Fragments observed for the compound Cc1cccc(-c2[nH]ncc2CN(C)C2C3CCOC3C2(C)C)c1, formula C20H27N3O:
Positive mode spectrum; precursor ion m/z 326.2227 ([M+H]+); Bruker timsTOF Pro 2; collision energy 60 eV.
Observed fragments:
144.081, int 100
154.066, int 59 [C11H8N+]
127.055, int 59
117.071, int 51
91.055, int 45 [C7H7+]
130.066, int 41
171.092, int 41 [C11H11N2+]
115.055, int 39
155.063, int 36 [C10H7N2+]
156.069, int 33 [C10H8N2+]
143.074, int 27
103.054, int 21
129.058, int 17
142.066, int 13 [C10H8N+]
117.058, int 11
170.084, int 11 [C11H10N2+]
116.050, int 11
153.058, int 9 [C11H7N+]
77.039, int 6 [C6H5+]
128.050, int 5 [C9H6N+]
